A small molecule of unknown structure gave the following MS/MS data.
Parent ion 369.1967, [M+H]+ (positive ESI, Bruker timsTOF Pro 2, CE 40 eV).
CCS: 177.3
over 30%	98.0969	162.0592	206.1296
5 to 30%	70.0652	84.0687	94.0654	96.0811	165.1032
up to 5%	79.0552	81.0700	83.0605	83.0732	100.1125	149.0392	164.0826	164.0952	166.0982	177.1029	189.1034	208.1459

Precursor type [M+H]+; M(neutral) = 369.1967 - 1.0073 = 368.1894 Da.
With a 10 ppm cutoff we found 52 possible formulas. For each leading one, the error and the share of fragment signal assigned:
C22H25FN2O2 -1.6 ppm, 100%
C15H22F2N8O +2.6 ppm, 100%
C17H28N4O3S +3.3 ppm, 99%
C19H26F2N2O3 -4.7 ppm, 100%
C14H24N8O4 -7.1 ppm, 99%
No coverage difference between C17H28N4O3S and C22H25FN2O2 was observed; formula = C17H28N4O3S (+3.3 ppm, RDBE 6).
Breaking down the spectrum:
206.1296 C11H16N3O+, loss of C6H13NO2S
162.0592 C6H12NO2S+, loss of C11H17N3O
98.0969 C6H12N+, loss of C11H17N3O3S
96.0811 C6H10N+, loss of C11H19N3O3S
94.0654 C6H8N+, loss of C11H21N3O3S
84.0687 C4H8N2+, loss of C13H21N2O3S
70.0652 C4H8N+, loss of C13H21N3O3S
Everything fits 1-[4-(azepane-1-sulfonyl)piperazine-1-carbonyl]cyclopentane-1-carbonitrile, C17H28N4O3S, SMILES N#CC1(C(=O)N2CCN(S(=O)(=O)N3CCCCCC3)CC2)CCCC1.
